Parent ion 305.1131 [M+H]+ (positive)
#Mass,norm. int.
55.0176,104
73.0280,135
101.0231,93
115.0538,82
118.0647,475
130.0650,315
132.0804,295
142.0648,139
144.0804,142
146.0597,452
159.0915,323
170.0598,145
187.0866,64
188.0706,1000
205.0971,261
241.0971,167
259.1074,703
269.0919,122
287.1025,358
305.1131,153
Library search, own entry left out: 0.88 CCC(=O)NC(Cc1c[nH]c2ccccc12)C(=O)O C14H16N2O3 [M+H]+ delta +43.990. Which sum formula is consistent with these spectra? C15H16N2O5. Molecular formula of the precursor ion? C15H17N2O5+. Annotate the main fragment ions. 287.1025 C15H15N2O4+; 259.1074 C14H15N2O3+; 188.0706 C11H10NO2+; 159.0915 C10H11N2+; 118.0647 C8H8N+. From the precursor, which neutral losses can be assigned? H2O (water) to 287.1025, CH2O2 (formic acid (or H2O + CO)) to 259.1074. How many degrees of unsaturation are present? 9. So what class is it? Carboxylic acids and derivatives / Amino acids, peptides, and analogues. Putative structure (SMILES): c1cccc2[nH]cc(CC(NC(=O)CCC(=O)O)C(=O)O)c12. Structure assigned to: N-(3-carboxypropanoyl)tryptophan. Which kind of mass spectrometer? Orbitrap ID-X. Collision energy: merged NCE 15/20/60.
